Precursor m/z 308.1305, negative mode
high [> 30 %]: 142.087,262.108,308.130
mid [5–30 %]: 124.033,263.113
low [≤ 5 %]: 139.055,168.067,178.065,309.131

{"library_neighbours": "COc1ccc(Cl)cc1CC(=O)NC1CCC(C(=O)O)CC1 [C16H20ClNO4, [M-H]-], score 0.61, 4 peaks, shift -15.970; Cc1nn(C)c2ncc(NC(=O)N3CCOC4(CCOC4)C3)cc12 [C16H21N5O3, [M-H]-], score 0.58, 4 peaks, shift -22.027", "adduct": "[M-H]-", "candidate_formulas": "C16H20FNO4 (+0.5 ppm), C9H20FN7O2S (-1.8 ppm), C10H24N5O2PS (-3.4 ppm); 30 CHNOPSFCl formulas within 10 ppm", "formula": "C16H20FNO4", "fragments": "262.108 C14H16NO4-; 142.087 C7H12NO2-; 124.033 C7H5FO-", "groups": "carboxylic acid, amide, methoxy, benzene ring, aryl fluoride", "smiles": "c1(CC(=O)NC2CCC(C(=O)O)CC2)ccc(OC)c(F)c1", "instrument": "Bruker timsTOF Pro 2", "collision_energy": "stepped 20/40/60 eV", "ccs": "184.0"}
